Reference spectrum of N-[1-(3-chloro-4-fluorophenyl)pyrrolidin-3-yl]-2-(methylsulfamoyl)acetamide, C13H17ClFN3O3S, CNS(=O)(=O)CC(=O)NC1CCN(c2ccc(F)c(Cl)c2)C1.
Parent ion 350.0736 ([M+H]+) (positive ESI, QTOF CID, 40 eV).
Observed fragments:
large (> 30 %): 198.0483 [C10H10ClFN+] | medium (5–30 %): 156.0014 [C7H4ClFN+],158.0171 [C7H6ClFN+],196.0326 [C10H8ClFN+],197.0398,215.0747 [C10H13ClFN2+] | small (≤ 5 %): 128.9907 [C6H3ClF+],135.0480,148.0562 [C9H7FN+],163.0794,211.0438 [C10H9ClFN2+],271.0648,319.0320 [C12H13ClFN2O3S+]
